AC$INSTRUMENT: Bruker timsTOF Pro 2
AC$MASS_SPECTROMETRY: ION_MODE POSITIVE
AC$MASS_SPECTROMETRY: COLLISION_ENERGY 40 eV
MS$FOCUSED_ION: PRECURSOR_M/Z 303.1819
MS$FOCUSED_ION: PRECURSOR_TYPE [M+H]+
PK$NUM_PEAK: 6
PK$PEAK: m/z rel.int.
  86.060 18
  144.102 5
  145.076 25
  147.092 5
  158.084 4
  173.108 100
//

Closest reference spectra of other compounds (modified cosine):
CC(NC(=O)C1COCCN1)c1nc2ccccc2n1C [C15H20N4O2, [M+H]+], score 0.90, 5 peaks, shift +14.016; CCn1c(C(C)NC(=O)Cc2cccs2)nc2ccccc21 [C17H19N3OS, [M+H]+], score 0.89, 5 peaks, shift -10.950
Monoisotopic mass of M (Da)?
302.1743
Formula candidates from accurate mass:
C9H22N10S (-1.1 ppm), C16H22N4O2 (+1.2 ppm), C11H23ClN8 (+4.0 ppm), C10H24F2N4O4 (-6.4 ppm), C14H21F3N4 (+9.2 ppm); 15 CHNOPSFCl formulas within 10 ppm
Molecular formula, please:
C16H22N4O2
Propose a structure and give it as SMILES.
CCn1c(C(C)NC(=O)C2COCCN2)nc2ccccc21
